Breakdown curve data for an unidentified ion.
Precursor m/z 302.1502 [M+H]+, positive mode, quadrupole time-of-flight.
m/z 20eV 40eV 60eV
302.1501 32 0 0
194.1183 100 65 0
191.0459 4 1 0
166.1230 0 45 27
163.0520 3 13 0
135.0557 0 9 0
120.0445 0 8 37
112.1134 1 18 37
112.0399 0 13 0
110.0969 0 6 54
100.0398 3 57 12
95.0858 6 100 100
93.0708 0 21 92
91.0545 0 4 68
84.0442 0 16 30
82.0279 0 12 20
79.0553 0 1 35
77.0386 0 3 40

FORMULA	C16H19N3O3
SMILES	O=C(CCc1nc(-c2ccoc2)no1)N1CCC(C2CC2)C1
